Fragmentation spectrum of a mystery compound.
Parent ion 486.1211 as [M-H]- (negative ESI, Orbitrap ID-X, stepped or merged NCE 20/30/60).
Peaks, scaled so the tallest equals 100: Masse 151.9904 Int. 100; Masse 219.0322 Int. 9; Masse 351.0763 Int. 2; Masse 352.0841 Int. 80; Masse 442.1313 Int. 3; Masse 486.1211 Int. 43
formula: C27H22ClN3O4
smiles: Cn1nc(C(=O)N(Cc2ccccc2)Cc2ccc(C(=O)O)cc2)c2c1-c1cc(Cl)ccc1OC2
name: Nidufexor
